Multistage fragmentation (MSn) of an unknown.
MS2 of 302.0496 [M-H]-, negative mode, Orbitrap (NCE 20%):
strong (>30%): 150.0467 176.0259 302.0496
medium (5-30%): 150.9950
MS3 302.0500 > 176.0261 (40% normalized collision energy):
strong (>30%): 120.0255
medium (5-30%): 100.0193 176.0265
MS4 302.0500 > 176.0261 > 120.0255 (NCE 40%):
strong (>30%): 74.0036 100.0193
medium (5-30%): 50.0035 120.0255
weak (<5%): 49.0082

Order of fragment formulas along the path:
C15H10ClFN3O- -(C7H7Cl)-> C8H3FN3O- -(CN2O)-> C7H3FN-
Give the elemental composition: C15H11ClFN3O. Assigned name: EDJ-MED-c8e7a002-13. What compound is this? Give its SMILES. O=C(Cc1cccc(Cl)c1)Nc1n[nH]c2cccc(F)c12.
